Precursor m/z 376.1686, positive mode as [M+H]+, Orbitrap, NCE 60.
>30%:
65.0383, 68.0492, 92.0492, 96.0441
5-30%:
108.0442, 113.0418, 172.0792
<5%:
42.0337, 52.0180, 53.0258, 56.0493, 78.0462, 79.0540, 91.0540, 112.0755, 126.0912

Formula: C19H25N3O3S
Smiles: Cc1nocc1CN1CCOC2(CCS(=O)(=Nc3ccccc3)CC2)C1
